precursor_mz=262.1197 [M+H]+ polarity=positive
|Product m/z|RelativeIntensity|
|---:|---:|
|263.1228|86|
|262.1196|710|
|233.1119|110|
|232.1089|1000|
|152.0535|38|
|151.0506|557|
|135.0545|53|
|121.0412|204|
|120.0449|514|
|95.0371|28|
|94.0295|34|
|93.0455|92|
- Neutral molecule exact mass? 261.1113
- Based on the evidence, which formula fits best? C13H15N3O3
- What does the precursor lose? CH2O (formaldehyde) to 232.1089
- So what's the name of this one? 4-[5-(3-ethyloxetan-3-yl)-1,2,4-oxadiazol-3-yl]-3-methoxypyridine
- Give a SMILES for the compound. CCC1(c2nc(-c3ccncc3OC)no2)COC1
- Instrument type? Bruker timsTOF Pro 2
- Energy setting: 20/40/60 eV combined
